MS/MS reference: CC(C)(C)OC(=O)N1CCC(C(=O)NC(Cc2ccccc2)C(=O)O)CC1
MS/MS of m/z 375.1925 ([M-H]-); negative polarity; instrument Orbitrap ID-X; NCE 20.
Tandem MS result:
strong (>30%): 375.190 [C20H27N2O5-]
medium (5-30%): 147.044 [C9H7O2-] 164.070 [C9H10NO2-] 275.138 [C15H19N2O3-]
weak (<5%): 239.138 [C12H19N2O3-] 257.127
